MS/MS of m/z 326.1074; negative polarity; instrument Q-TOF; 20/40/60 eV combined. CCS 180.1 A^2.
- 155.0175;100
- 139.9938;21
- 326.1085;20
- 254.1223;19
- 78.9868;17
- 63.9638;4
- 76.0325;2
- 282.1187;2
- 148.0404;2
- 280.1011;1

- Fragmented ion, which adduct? [M-H]-
- Which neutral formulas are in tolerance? C15H21NO5S (+1.9 ppm), C16H17N5OS (-2.2 ppm), C18H18ClN3O (+2.6 ppm), C16H22FNOS2 (+6.1 ppm); 49 CHNOPSFCl formulas within 10 ppm
- Assigned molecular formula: C15H21NO5S
- Top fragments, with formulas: 254.1223 C13H20NO2S-, 155.0175 C7H7O2S-, 139.9938 C6H4O2S-, 78.9868 CH3O2S-, 63.9638 O2S-
- How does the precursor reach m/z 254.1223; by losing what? C2O3
- Structural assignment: c1cc(C(=O)N(CC(=O)O)CC(C)(C)C)ccc1S(C)(=O)=O
